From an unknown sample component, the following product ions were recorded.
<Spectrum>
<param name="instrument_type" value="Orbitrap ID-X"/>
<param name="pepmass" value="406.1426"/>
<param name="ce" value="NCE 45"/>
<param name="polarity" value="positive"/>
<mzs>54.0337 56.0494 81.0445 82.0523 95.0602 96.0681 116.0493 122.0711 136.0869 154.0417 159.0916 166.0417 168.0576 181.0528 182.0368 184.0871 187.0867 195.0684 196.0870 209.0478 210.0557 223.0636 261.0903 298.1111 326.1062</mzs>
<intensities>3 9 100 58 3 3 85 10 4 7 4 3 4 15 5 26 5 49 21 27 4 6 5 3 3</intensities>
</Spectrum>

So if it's [M+H]+, the molecule itself is 406.1426 - 1.0073 = 405.1353 Da.
Accurate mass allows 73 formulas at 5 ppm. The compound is C22H20ClN5O (-0.8 ppm, 15 rings plus double bonds).
Given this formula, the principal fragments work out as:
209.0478 C10H10ClN2O+, loss of C12H11N3
196.0870 C12H10N3+, loss of C10H11ClN2O
195.0684 C10H12ClN2+, loss of C12H9N3O
184.0871 C11H10N3+, loss of C11H11ClN2O
181.0528 C9H10ClN2+, loss of C13H11N3O
122.0711 C6H8N3+, loss of C16H13ClN2O
116.0493 C8H6N+, loss of C14H15ClN4O
82.0523 C4H6N2+, loss of C18H15ClN3O
81.0445 C4H5N2+, loss of C18H16ClN3O
Interpreted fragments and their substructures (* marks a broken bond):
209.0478 *N1CCN(c2cccc(Cl)c2)C(=O)C1
196.0870 *Cc1cncn1Cc1ccc(C#N)cc1
184.0871 *c1cncn1Cc1ccc(C#N)cc1
116.0493 *Cc1ccc(C#N)cc1
Structural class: Piperazines
So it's N#Cc1ccc(Cn2cncc2CN2CCN(c3cccc(Cl)c3)C(=O)C2)cc1, which fits C22H20ClN5O.
